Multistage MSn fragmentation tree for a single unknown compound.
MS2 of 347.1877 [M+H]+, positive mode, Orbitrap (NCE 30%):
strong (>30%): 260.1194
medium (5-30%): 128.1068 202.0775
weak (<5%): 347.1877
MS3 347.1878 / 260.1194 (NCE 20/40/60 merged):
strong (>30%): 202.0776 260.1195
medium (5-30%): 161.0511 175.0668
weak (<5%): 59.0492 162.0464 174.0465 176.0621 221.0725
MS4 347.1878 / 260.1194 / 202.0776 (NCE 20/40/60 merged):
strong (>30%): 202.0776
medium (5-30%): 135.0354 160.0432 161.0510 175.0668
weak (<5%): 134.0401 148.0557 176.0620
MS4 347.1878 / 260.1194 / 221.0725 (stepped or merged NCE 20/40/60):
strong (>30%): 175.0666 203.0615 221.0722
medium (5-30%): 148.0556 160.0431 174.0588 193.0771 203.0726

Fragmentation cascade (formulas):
C18H24FN4O2+, minus C4H9NO gives C14H15FN3O+, minus C3H6O gives C11H9FN3+
C18H24FN4O2+, minus C4H9NO gives C14H15FN3O+, minus FH6N gives C14H9N2O+
Question: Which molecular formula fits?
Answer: C18H23FN4O2
Question: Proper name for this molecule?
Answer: 7-fluoro-2,3-dimethyl-N-[1-(morpholin-4-yl)propan-2-yl]quinoxaline-5-carboxamide
Question: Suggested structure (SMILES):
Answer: Cc1nc2cc(F)cc(C(=O)NC(C)CN3CCOCC3)c2nc1C
